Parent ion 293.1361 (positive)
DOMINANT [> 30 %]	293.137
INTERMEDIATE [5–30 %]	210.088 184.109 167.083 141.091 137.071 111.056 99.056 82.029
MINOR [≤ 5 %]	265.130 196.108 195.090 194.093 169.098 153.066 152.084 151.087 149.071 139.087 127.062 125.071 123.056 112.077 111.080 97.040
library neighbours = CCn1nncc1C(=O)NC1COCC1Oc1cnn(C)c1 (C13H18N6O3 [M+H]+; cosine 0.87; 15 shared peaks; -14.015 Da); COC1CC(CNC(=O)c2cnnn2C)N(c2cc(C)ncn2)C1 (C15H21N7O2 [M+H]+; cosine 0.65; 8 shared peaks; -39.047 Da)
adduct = [M+H]+
candidate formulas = C12H16N6O3 (+1.5 ppm), C10H18F2N6S (+2.2 ppm), C11H20F4O4 (-3.2 ppm); 27 CHNOPSFCl formulas within 10 ppm
formula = C12H16N6O3
smiles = Cn1cc(OC2COCC2NC(=O)c2cnnn2C)cn1
instrument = Bruker timsTOF Pro 2
collision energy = 20 eV
ccs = 166.4
